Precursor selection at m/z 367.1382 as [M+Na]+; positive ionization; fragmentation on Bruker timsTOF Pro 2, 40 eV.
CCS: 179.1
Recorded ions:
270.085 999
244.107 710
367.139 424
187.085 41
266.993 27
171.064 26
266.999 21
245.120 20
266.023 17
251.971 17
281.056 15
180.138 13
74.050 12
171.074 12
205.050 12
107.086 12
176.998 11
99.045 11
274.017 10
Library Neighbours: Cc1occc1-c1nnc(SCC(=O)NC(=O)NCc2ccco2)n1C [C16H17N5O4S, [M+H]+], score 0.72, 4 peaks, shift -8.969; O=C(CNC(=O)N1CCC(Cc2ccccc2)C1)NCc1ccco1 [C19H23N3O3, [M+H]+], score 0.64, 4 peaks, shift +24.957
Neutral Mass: 344.1485
Formula: C17H20N4O4
Fragments: 270.085 C12H13N3NaO3+, 187.085 C9H12N2NaO+
Smiles: c1ccc(CNC(=O)NCC(=O)NCc2cccc(NC(C)=O)c2)o1
Name: N-[(3-acetamidophenyl)methyl]-2-({[(furan-2-yl)methyl]carbamoyl}amino)acetamide
